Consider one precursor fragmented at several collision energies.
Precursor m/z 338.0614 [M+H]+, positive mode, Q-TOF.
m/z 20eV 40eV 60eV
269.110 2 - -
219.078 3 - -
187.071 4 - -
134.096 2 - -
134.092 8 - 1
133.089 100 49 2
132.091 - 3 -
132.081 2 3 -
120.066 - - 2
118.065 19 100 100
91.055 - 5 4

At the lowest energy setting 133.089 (C9H11N+) is the base peak; at the highest, 118.065 (C8H8N+) is.
fragments	133.089 C9H11N+; 118.065 C8H8N+
formula	C16H16ClNO3S
name	1-(4-chloro-3-methoxybenzenesulfonyl)-2-methyl-2,3-dihydro-1H-indole
smiles	COc1cc(S(=O)(=O)N2c3ccccc3CC2C)ccc1Cl
